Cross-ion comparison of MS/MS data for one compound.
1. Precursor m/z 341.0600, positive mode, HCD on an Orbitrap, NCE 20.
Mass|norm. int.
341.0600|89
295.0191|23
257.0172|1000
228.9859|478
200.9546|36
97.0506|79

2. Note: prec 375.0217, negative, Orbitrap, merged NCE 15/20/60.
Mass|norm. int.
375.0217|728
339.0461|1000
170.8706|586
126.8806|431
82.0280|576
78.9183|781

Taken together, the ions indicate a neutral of 340.0527 from 341.0600 as [M+H]+, 340.0523 from 375.0217 as [M+Cl]-.
FORMULA	C13H17BrN4O2
FRAGMENTS	from the [M+H]+ precursor, 257.0172 C11H14BrO2+; 228.9859 C9H10BrO2+; 97.0506 C3H5N4+
SMILES	CCOc1cc(CNc2ncn[nH]2)cc(Br)c1OCC
